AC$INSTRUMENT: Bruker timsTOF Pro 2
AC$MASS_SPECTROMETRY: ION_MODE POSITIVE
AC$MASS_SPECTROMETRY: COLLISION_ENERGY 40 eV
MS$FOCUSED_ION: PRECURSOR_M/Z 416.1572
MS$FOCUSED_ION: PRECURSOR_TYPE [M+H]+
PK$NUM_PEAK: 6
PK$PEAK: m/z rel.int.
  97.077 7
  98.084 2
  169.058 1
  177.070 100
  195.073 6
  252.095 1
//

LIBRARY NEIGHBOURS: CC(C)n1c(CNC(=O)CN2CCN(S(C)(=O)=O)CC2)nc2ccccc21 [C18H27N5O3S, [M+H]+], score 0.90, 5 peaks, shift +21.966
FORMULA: C17H23F2N5O3S
FRAGMENTS: 195.073 C10H9F2N2+, 97.077 C5H9N2+
SMILES: c1(C(C)NC(=O)CN2CCN(S(C)(=O)=O)CC2)nc2ccccc2n1C(F)F
NAME: N-{1-[1-(difluoromethyl)-1H-1,3-benzodiazol-2-yl]ethyl}-2-(4-methanesulfonylpiperazin-1-yl)acetamide
